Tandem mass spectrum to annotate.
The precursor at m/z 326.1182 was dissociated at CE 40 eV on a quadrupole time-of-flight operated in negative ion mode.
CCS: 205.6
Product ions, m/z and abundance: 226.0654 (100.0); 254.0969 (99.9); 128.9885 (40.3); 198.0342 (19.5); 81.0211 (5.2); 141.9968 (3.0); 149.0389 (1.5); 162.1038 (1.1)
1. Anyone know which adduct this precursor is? [M-H]-
2. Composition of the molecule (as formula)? C14H21N3O4S
3. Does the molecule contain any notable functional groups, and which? carboxylic acid, tertiary amine, sulfonamide, piperazine
4. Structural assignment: CCn1cc(S(=O)(=O)N2CCN(C3CC3)CC2)cc1C(=O)O
